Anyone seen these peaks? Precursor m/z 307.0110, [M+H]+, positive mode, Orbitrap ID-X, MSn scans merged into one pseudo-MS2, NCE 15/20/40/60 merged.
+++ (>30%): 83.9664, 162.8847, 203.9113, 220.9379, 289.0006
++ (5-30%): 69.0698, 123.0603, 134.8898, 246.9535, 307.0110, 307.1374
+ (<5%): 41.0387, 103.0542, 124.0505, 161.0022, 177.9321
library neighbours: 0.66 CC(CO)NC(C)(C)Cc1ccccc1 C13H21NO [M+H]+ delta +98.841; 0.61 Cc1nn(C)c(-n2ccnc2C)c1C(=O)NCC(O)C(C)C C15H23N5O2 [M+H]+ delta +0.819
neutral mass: 306.0038
formula: C10H15BrN2O2S
groups: amide; alcohol; aryl bromide
smiles: c1(C)nsc(Br)c1C(=O)NC(C)CC(C)O
